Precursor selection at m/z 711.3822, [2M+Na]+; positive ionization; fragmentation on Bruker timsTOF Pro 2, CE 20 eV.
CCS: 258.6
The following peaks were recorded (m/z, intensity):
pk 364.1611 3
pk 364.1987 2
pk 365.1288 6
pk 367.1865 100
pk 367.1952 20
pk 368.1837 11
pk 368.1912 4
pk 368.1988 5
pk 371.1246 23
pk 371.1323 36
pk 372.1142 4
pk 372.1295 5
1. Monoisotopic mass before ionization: 344.1961
2. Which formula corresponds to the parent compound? C17H24N6O2
3. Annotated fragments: 367.1865 C17H24N6NaO2+
